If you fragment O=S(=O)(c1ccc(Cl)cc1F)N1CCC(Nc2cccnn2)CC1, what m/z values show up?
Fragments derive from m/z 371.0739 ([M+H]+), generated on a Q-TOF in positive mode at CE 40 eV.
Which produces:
S [>30%]: 192.9528 [C6H3ClFO2S+]. M [5-30%]: 96.0562 [C4H6N3+], 128.9907 [C6H3ClF+], 144.9857, 221.9794 [C7H6ClFNO2S+], 276.0263 [C11H12ClFNO2S+]. W [<5%]: 82.0662 [C5H8N+], 83.0737 [C5H9N+], 156.9974, 371.0743 [C15H17ClFN4O2S+].
Collision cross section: 178.1
